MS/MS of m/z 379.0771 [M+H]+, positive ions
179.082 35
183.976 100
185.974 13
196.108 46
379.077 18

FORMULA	C16H19BrN4O2
PRECURSOR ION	C16H20BrN4O2+
FRAGMENTS	196.108 C9H14N3O2+; 183.976 C7H7BrN+; 179.082 C9H11N2O2+
SMILES	c1(Br)cnccc1CCNC(=O)c1n[nH]c2c1CC(C)OC2C
INSTRUMENT	Bruker timsTOF Pro 2
COLLISION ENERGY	20 eV
CCS	183.3
